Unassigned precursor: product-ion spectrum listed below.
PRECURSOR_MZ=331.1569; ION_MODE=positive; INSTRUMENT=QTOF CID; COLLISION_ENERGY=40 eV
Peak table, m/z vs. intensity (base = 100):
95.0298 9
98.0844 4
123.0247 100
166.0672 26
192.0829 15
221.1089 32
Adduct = [M+H]+
Precursor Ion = C17H20FN4O2+
Fragments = 221.1089 C12H14FN2O+, 192.0829 C11H11FNO+, 166.0672 C9H9FNO+, 123.0247 C7H4FO+, 98.0844 C5H10N2+, 95.0298 C6H4F+
Formula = C17H19FN4O2
Smiles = O=C(c1cccc(F)c1)N1CCN(Cc2nc(C3CC3)no2)CC1
